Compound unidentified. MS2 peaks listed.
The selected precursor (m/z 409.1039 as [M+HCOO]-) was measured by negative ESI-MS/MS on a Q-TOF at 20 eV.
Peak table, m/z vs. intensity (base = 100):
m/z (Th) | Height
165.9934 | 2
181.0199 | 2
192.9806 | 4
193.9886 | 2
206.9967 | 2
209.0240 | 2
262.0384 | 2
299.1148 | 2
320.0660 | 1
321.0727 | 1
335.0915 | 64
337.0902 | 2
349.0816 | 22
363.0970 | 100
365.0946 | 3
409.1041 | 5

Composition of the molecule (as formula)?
C15H17ClN6O3
Report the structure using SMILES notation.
COc1cc(-n2cnnn2)c(Cl)cc1C(=O)N1CCC(NC(C)=O)C1
